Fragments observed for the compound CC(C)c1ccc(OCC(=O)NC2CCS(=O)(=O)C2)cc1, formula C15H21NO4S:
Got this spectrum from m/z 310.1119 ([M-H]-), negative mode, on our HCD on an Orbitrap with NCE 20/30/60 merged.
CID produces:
WEAK [up to 5%]: 160.1122 [C11H14N-]; 188.1434 [C13H18N-] | MEDIUM [5 to 30%]: 78.9852 [CH3O2S-]; 135.0807 [C9H11O-]; 310.1109 [C15H20NO4S-] | STRONG [over 30%]: 63.9618 [O2S-]; 134.0967 [C9H12N-]; 192.1020 [C11H14NO2-]
